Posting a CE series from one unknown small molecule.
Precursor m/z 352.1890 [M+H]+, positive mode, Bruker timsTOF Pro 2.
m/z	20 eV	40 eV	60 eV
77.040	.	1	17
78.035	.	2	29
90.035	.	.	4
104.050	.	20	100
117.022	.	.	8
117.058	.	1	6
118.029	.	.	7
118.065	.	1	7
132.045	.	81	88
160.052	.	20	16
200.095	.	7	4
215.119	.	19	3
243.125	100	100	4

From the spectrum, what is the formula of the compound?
C18H21N7O
Give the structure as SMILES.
Cn1nnc2ccc(C(=O)N3CCCC3Cn3cc(C4CC4)nn3)cc21
